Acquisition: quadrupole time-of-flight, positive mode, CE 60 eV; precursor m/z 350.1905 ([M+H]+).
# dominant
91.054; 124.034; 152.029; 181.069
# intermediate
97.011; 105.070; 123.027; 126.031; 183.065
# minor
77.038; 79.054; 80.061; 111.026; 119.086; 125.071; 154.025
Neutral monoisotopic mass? 349.1824. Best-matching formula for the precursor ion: C18H28N3O2S+. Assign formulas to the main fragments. 181.069 C10H13OS+, 124.034 C7H8S+, 91.054 C7H7+. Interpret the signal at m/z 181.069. C10H13OS+. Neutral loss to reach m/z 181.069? C8H15N3O. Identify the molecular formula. C18H27N3O2S. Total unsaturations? 7. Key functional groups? amide; urea; piperidine; thiophene. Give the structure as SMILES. CCCc1sc(C(=O)N2CCC(N3CCNC3=O)CC2)cc1CC.
